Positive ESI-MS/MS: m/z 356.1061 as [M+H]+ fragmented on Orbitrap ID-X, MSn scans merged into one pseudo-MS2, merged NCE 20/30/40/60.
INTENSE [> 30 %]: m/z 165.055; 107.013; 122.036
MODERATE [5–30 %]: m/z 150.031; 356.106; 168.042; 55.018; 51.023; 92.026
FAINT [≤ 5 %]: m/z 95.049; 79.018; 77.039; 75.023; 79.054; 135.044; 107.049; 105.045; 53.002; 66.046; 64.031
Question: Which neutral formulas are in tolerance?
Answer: C18H17N3O3S (-0.7 ppm), C16H11F2N7O (-1.4 ppm), C13H18ClN7OS (+1.7 ppm); 46 CHNOPSFCl formulas within 5 ppm
Question: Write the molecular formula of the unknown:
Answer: C18H17N3O3S
Question: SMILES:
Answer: COc1cccc(OC)c1C(=O)Nc1nnc(-c2ccccc2C)s1
